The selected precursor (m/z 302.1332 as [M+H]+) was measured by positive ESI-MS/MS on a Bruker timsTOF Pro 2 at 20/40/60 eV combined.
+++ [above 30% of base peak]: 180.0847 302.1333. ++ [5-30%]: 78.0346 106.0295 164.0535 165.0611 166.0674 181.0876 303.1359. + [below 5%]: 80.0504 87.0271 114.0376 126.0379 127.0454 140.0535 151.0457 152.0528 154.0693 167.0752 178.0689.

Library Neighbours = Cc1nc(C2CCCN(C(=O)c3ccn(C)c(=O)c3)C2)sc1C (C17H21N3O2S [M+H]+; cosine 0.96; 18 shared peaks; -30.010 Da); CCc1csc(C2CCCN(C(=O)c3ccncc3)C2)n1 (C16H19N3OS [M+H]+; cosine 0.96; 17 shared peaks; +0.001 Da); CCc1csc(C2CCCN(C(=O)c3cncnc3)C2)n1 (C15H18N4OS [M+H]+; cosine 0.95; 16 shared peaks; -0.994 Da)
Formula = C16H19N3OS
Groups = amide, pyridine, piperidine, thiazole
Smiles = Cc1nc(C2CCCN(C(=O)c3ccncc3)C2)sc1C
